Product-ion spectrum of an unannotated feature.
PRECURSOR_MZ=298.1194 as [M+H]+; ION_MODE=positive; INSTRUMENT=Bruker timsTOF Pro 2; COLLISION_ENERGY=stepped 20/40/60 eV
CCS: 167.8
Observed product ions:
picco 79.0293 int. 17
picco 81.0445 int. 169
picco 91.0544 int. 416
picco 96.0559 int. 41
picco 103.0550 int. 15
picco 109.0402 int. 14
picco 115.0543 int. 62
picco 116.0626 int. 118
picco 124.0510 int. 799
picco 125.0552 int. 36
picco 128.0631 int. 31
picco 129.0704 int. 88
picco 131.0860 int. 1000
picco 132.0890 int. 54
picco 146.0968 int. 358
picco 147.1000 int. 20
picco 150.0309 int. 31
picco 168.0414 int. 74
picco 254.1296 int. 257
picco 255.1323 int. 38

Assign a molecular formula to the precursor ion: C16H16N3O3+
Neutral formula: C16H15N3O3
Calc. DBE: 11
Identify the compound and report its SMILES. O=C(O)c1nccnc1C(=O)NC1CCCc2ccccc21
